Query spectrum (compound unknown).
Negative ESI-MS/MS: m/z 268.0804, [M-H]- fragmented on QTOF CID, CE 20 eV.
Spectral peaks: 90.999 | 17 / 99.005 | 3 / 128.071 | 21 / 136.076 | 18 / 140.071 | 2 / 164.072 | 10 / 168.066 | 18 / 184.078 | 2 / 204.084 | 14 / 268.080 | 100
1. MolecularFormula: C10H14F3NO4
2. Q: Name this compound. (2R)-1-[2-(2,2,2-trifluoroethoxy)acetyl]piperidine-2-carboxylic acid
3. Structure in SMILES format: C(OCC(F)(F)F)C(=O)N1CCCCC1C(=O)O
